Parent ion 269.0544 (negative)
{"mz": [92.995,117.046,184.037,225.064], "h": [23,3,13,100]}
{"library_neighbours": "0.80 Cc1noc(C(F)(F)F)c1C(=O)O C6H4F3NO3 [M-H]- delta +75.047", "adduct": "[M-H]-", "formula": "C12H9F3N2O2", "fragments": "225.064 C11H8F3N2-", "smiles": "OC(=O)c1c(C)nn(-c2ccccc2)c1C(F)(F)F", "instrument": "Bruker timsTOF Pro 2", "collision_energy": "20/40/60 eV combined", "ccs": "169.1"}
